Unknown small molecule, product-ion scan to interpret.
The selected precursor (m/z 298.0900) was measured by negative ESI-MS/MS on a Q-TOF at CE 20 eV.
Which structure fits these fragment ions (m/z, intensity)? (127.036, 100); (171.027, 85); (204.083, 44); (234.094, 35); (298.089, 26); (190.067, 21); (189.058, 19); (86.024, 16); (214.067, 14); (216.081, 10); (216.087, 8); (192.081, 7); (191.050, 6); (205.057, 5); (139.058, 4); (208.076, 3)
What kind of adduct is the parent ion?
[M-H]-
Anyone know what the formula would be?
C14H15F2NO4
Candidate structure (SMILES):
Cc1cc(F)c(C(=O)N2CCOC(CC(=O)O)C2)cc1F
